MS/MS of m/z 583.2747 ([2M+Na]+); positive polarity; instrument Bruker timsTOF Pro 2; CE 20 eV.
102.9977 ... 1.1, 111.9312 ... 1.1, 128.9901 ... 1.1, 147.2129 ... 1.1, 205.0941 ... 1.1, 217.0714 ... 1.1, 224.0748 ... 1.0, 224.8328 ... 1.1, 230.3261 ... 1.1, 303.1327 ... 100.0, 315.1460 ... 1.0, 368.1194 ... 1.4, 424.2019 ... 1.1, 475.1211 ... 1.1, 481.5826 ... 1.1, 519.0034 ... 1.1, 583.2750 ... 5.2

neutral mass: 280.1423
formula: C14H20N2O4
fragments: 303.1327 C14H20N2NaO4+
smiles: COCC1CC(OC)CN1C(=O)c1ccc(C)[nH]c1=O
